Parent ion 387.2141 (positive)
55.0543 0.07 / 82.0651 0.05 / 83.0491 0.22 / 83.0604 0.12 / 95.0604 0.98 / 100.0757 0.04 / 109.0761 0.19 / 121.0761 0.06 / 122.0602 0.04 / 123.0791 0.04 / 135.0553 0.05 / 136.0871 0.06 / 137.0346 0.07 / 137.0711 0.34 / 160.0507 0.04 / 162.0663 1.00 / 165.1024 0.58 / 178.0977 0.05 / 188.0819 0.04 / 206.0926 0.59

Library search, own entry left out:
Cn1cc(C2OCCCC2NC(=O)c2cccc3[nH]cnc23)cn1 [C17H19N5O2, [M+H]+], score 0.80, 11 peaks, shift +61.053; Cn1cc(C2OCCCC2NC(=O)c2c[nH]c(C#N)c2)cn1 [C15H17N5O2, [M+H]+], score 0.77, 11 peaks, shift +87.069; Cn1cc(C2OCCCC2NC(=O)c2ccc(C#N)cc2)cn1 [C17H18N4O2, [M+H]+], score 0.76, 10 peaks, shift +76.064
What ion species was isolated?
[M+H]+
MolecularFormula:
C19H26N6O3
Fragment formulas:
206.0926 C10H12N3O2+, 165.1024 C9H13N2O+, 162.0663 C8H8N3O+, 137.0711 C7H9N2O+, 109.0761 C6H9N2+, 95.0604 C5H7N2+, 83.0604 C4H7N2+, 83.0491 C5H7O+
Tentative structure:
Cn1cc(C2OCCCC2NC(=O)Nc2ccc(N3CCOCC3)nc2)cn1
Instrument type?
Orbitrap ID-X
CE:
NCE 60%
